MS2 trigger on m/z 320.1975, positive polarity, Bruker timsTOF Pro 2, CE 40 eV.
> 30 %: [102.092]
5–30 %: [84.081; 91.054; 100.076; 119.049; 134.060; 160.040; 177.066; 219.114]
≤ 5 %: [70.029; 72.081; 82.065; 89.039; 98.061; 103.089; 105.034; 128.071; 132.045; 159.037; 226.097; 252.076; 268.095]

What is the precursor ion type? [M+H]+
Calculated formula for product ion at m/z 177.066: C9H9N2O2+
Which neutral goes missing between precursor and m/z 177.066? C8H17NO
Molecular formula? C17H25N3O3
Structural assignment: O=C(NC(C)C)c1cccc(CNC(=O)N2CCOC(C)C2)c1
